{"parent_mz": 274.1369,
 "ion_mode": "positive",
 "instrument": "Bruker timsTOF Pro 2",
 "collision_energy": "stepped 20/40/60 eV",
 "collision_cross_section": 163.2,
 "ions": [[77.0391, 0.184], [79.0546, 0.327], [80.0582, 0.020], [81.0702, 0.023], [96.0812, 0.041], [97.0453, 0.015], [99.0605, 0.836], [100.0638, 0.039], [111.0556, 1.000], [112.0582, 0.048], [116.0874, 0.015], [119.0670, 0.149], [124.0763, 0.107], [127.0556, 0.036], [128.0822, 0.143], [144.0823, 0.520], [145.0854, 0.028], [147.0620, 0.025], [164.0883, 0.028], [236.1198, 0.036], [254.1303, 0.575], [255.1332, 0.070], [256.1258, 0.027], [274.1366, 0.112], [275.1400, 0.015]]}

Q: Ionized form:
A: [M+H]+
Q: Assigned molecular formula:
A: C12H17F2N3O2
Q: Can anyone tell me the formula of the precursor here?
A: C12H18F2N3O2+
Q: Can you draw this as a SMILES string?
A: FC1(F)CCC(C(=O)NCCc2nc(C)no2)CC1
